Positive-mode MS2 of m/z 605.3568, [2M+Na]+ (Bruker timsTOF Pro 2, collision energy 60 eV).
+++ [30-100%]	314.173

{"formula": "C17H25NO3", "precursor_ion": "C34H50N2NaO6+", "fragments": "314.173 C17H25NNaO3+"}
